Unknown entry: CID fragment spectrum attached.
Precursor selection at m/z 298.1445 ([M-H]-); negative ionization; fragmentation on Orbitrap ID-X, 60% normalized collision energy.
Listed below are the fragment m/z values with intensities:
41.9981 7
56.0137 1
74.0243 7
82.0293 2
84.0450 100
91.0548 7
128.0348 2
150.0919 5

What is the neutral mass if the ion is [M-H]-? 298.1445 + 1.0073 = 299.1518 Da.
14 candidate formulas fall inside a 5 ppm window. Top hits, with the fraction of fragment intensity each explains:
C8H19F2N7O3 +0.1 ppm, 95%
C18H21NO3 -1.2 ppm, 100%
C13H22ClN5O +1.6 ppm, 95%
C12H22N5O2P +2.2 ppm, 98%
C11H18FN7O2 +3.9 ppm, 98%
We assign C18H21NO3, which fits the MS/MS peaks best (-1.2 ppm; RDBE = 9).
Consistent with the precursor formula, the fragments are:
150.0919 C9H12NO-, loss of C9H8O2
91.0548 C7H7-, loss of C11H13NO3
84.0450 C4H6NO-, loss of C14H14O2
74.0243 C2H4NO2-, loss of C16H16O; glycinate
41.9981 CNO-, loss of C17H20O2; cyanate
Fragment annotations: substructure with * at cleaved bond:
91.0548 *Cc1ccccc1
74.0243 *N(*)CC(=O)O
Final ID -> c1(CCN(CC(=O)O)C(=O)C2CC3C=CC2C3)ccccc1 | C18H21NO3
